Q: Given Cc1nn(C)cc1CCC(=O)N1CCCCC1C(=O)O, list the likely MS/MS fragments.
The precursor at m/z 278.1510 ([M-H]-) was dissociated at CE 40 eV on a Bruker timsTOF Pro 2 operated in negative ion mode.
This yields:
80.0514 58 C5H6N-
95.0608 35 C5H7N2-
128.0715 999 C6H10NO2-
149.0701 79 C8H9N2O-
Collision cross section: 178.2
